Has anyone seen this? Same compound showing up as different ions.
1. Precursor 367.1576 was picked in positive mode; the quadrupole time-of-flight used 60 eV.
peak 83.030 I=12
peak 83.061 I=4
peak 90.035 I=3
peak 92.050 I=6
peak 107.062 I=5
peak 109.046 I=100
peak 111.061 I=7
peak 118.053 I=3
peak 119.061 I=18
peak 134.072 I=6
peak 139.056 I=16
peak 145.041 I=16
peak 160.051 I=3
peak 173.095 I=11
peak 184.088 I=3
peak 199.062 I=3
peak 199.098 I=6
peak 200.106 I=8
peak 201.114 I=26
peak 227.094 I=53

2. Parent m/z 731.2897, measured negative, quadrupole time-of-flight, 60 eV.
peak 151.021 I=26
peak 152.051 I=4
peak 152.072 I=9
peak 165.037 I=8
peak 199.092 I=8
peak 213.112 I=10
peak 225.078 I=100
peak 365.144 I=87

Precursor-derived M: 366.1503 from 367.1576 as [M+H]+, 366.1485 from 731.2897 as [2M-H]-.
- State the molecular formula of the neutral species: C20H19FN4O2
- Which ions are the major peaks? from the [2M-H]- precursor, 225.078 C12H9N4O-
- SMILES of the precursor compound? COc1ccc(F)cc1CC(=O)Nc1cccc(-c2nc(C3CC3)n[nH]2)c1
